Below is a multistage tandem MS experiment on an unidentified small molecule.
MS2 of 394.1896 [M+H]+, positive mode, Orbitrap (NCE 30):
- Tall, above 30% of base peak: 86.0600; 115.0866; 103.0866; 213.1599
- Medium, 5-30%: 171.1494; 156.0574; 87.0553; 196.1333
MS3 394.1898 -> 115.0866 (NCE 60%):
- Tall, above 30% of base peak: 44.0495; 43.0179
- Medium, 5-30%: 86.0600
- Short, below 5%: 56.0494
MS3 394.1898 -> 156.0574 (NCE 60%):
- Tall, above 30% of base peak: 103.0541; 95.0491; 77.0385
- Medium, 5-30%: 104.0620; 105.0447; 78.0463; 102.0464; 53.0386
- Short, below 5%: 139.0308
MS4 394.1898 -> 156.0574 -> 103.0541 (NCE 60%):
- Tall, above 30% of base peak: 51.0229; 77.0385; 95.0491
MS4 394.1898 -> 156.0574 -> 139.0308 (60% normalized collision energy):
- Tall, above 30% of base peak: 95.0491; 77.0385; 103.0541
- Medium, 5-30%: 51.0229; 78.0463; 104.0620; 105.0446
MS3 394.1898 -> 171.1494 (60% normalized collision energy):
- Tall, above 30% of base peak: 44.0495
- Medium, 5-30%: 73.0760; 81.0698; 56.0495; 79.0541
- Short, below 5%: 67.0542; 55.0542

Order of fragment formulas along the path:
C20H29ClN3O3+ -(C15H18ClNO2)-> C5H11N2O+
C20H29ClN3O3+ -(C12H18N2O3)-> C8H11ClN+ -(ClH4N)-> C8H7+
C20H29ClN3O3+ -(C12H18N2O3)-> C8H11ClN+ -(H3N)-> C8H8Cl+
C20H29ClN3O3+ -(C11H10ClNO2)-> C9H19N2O+
Question: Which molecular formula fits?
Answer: C20H28ClN3O3
Question: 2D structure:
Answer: c1cc(Cl)ccc1CCNC(=O)N1CCN(C(C)=O)C2(CCOCC2)CC1
Question: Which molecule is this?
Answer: 7-acetyl-N-[2-(4-chlorophenyl)ethyl]-3-oxa-7,10-diazaspiro[5.6]dodecane-10-carboxamide
